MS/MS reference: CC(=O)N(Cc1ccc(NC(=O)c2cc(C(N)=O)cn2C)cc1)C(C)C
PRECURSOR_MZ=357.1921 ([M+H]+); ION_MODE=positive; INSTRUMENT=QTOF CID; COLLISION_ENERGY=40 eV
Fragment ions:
120.009 35 C6H2NO2+
123.056 33 C6H7N2O+
136.039 37 C7H6NO2+
151.051 1000 C7H7N2O2+
152.035 409
239.083 24 C14H11N2O2+
256.108 72 C14H14N3O2+
257.092 83
